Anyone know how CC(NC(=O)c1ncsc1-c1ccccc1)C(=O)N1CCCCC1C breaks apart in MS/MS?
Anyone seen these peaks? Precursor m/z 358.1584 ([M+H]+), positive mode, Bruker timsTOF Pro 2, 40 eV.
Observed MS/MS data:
100.1130;145
188.0175;1000
231.0595;70
Collision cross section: 190.2
